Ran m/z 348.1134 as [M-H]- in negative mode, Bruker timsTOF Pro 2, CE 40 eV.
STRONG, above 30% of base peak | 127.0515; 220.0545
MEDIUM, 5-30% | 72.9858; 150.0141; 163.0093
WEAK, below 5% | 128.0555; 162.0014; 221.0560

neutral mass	349.1209
formula	C15H19N5O3S
name	N-ethyl-2-[({5-[(4-methoxyphenyl)methyl]-1,3,4-thiadiazol-2-yl}carbamoyl)amino]acetamide
smiles	CCNC(=O)CNC(=O)Nc1nnc(Cc2ccc(OC)cc2)s1
